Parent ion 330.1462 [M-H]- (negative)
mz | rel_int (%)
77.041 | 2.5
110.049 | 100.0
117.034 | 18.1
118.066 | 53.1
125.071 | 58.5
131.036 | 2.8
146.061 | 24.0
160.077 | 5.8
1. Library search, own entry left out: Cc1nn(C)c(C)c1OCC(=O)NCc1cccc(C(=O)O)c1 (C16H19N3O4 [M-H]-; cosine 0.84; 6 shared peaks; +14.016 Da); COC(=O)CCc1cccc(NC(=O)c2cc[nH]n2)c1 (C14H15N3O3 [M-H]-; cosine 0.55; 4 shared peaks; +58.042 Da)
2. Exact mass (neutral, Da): 331.1532
3. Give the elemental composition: C17H21N3O4
4. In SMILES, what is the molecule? O=C(O)c1ccc(CN(C)C(=O)COc2c(C)nn(C)c2C)cc1
5. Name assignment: 4-({N-methyl-2-[(1,3,5-trimethyl-1H-pyrazol-4-yl)oxy]acetamido}methyl)benzoic acid
6. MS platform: Bruker timsTOF Pro 2
7. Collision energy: 60 eV
8. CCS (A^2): 178.8
